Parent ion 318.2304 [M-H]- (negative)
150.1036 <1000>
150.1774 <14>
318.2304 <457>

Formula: C17H29N5O
Precursor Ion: C17H28N5O-
Groups: tertiary amine, urea, piperidine, pyrimidine
Smiles: CC1CCN(CCNC(=O)Nc2cnc(C(C)(C)C)nc2)CC1
Instrument: Bruker timsTOF Pro 2
Collision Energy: 20 eV
Ccs: 194.7
